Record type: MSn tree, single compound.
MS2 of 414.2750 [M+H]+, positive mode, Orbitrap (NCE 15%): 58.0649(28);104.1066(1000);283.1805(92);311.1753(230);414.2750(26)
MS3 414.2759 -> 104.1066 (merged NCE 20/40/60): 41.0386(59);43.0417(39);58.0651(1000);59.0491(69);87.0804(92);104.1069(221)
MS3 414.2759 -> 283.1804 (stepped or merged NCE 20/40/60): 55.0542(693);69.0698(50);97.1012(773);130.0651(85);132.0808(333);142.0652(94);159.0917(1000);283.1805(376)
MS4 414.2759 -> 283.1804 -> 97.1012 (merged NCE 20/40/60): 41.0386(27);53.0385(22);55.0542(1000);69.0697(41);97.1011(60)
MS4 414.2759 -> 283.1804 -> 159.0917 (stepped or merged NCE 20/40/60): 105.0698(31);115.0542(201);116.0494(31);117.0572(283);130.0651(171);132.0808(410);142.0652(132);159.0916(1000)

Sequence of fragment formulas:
C24H36N3O3+ -(C19H22N2O2)-> C5H14NO+
C24H36N3O3+ -(C6H13NO2)-> C18H23N2O+ -(C11H10N2O)-> C7H13+
C24H36N3O3+ -(C6H13NO2)-> C18H23N2O+ -(C8H12O)-> C10H11N2+
1. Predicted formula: C24H35N3O3
2. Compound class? Organic acids and derivatives > Carboxylic acids and derivatives > Amino acids, peptides, and analogues
3. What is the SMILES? CCOCCCNC(=O)C(Cc1c[nH]c2ccccc12)NC(=O)C1CCC(C)CC1
4. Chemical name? N-(3-ETHOXYPROPYL)-3-(1H-INDOL-3-YL)-2-[(4-METHYLCYCLOHEXYL)FORMAMIDO]PROPANAMIDE
